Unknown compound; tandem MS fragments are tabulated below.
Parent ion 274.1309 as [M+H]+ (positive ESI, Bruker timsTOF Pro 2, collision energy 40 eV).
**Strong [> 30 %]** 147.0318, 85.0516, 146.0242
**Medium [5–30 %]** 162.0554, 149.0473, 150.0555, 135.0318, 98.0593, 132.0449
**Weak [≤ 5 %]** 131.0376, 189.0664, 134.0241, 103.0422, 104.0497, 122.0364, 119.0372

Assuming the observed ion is [M+H]+, M is 274.1309 - 1.0073 = 273.1236 Da.
18 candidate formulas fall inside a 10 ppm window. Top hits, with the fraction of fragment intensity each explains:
C10H16FN5O3 -0.3 ppm, 75%
C8H18F3N5S +0.4 ppm, 86%
C11H20N3O3P -2.2 ppm, 75%
C13H15N5O2 +3.8 ppm, 100%
C8H16ClN9 +7.0 ppm, 100%
The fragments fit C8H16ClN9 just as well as C13H15N5O2, but the true formula is C13H15N5O2 (+3.8 ppm, RDBE 9).
Sub-formulas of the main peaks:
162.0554 C9H8NO2+, loss of C4H8N4
150.0555 C8H8NO2+, loss of C5H8N4
146.0242 C8H4NO2+, loss of C5H12N4
132.0449 C8H6NO+, loss of C5H10N4O
85.0516 C2H5N4+, loss of C11H11NO2
Bond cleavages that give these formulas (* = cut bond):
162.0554 *COc1ccc(C#N)cc1OC
150.0555 *Oc1ccc(C#N)cc1OC
146.0242 *Oc1ccc(C#N)cc1OC
132.0449 *c1ccc(C#N)cc1OC
ID: CCCn1nnnc1COc1ccc(C#N)cc1OC  FORMULA: C13H15N5O2
